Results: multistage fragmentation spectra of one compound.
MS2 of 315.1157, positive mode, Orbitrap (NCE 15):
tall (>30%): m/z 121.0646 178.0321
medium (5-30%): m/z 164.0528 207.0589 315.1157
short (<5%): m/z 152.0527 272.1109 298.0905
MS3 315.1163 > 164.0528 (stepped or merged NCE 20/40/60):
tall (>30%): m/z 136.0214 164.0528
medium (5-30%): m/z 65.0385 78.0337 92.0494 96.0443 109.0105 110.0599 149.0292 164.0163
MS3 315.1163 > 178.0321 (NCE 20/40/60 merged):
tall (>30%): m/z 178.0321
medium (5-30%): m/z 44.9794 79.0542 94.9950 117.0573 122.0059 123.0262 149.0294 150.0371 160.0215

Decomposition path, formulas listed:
C17H19N2O2S+ -(C8H11NO)-> C9H8NOS+
Adduct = [M+H]+
Formula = C17H18N2O2S
Name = 4-ETHYL-N-[(2-METHOXYPHENYL)METHYL]-4H-THIENO[3,2-B]PYRROLE-5-CARBOXAMIDE
Smiles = CCn1c(C(=O)NCc2ccccc2OC)cc2sccc21
